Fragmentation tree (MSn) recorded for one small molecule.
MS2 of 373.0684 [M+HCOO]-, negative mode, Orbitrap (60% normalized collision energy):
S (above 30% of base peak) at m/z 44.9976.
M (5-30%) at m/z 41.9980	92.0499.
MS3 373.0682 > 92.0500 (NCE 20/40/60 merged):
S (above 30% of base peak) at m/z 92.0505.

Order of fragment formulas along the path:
C18H17N2O3S2- -(C12H11NO3S2)-> C6H6N-
- What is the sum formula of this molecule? C17H16N2OS2
- Common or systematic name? 3-(2-{[2,2'-bithiophene]-5-yl}ethyl)-1-phenylurea
- Report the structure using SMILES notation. c1ccccc1NC(=O)NCCc1ccc(-c2cccs2)s1
